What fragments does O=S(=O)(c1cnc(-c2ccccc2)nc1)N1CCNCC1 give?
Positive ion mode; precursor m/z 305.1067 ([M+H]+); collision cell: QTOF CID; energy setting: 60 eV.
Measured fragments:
(77.0395,0.02) C6H5+
(85.0772,1.00) C4H9N2+
(104.0502,0.12)
(128.0504,0.08)
(155.0606,0.03) C10H7N2+
Ion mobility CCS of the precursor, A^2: 178.2
